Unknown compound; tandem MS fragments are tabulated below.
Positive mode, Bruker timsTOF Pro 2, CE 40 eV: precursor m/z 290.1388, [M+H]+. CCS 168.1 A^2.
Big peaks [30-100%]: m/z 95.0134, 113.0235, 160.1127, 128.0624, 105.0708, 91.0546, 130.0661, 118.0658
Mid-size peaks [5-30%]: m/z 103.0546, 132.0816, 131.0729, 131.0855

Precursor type [M+H]+; M(neutral) = 290.1388 - 1.0073 = 289.1315 Da.
Entry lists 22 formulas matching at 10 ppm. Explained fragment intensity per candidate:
C16H19NO4 +0.4 ppm, 100%
C10H20N5O3P +4.0 ppm, 94%
C12H15N7O2 +9.7 ppm, 100%
Fragments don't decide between C16H19NO4 and C12H15N7O2 here. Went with C16H19NO4 (+0.4 ppm, RDBE 8).
What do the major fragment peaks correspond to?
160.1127 C11H14N+, loss of C5H6O4
130.0661 C9H8N+, loss of C7H12O4
128.0624 C10H8+, loss of C6H12NO4
118.0658 C8H8N+, loss of C8H12O4
113.0235 C5H5O3+, loss of C11H15NO
105.0708 C8H9+, loss of C8H11NO4
103.0546 C8H7+, loss of C8H13NO4
95.0134 C5H3O2+, loss of C11H17NO2
91.0546 C7H7+, loss of C9H13NO4; benzyl/tropylium
Formula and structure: C16H19NO4; CC1CN(C(=O)C2(C(=O)O)CC2)CC(c2ccccc2)O1
